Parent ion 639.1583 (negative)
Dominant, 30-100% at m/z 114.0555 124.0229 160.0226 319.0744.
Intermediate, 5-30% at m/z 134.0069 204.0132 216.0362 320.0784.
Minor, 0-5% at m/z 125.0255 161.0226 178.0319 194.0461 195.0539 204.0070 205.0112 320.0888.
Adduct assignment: [2M-H]-
Formula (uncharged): C15H16N2O4S
Connectivity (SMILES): O=C(O)C1CCN(C(=O)CC2Sc3ccccc3NC2=O)C1
What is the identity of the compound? 1-[2-(3-oxo-3,4-dihydro-2H-1,4-benzothiazin-2-yl)acetyl]pyrrolidine-3-carboxylic acid
MS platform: Bruker timsTOF Pro 2
Energy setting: 60 eV
CCS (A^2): 234.7
